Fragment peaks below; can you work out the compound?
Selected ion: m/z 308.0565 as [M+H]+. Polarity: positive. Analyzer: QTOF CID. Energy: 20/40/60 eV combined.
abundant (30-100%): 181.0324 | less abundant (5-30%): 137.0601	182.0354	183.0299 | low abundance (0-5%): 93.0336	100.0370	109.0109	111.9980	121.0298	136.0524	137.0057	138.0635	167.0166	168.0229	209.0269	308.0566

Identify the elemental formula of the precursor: C12H13F3NO3S+. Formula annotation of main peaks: 209.0269 C10H9O3S+, 167.0166 C8H7O2S+, 137.0601 C8H9O2+, 136.0524 C8H8O2+, 100.0370 C2H5F3N+. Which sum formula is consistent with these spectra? C12H12F3NO3S. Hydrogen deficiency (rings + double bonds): 6. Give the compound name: 2-(2,3-dihydro-1,4-benzodioxin-6-ylsulfanyl)-N-(2,2,2-trifluoroethyl)acetamide. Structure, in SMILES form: c1cc(SCC(=O)NCC(F)(F)F)cc2c1OCCO2.
